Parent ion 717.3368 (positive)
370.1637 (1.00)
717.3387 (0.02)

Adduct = [2M+Na]+
Formula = C19H25NO5
Fragments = 370.1637 C19H25NNaO5+
Instrument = Bruker timsTOF Pro 2
Collision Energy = stepped 20/40/60 eV
Ccs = 253.0
